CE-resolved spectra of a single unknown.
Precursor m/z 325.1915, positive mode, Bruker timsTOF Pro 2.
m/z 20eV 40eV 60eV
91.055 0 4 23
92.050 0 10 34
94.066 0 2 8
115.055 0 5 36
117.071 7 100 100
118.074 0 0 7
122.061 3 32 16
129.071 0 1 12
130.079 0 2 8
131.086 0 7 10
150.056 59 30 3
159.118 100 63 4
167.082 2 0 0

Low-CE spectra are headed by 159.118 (C12H15+); high-CE spectra are headed by 117.071 (C9H9+).
{"adduct": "[M+H]+", "fragments": "159.118 C12H15+; 150.056 C8H8NO2+; 129.071 C10H9+; 122.061 C7H8NO+; 117.071 C9H9+; 115.055 C9H7+; 92.050 C6H6N+; 91.055 C7H7+", "formula": "C20H24N2O2", "smiles": "Cc1cccn(CC(=O)NC2c3ccccc3CCC2(C)C)c1=O"}
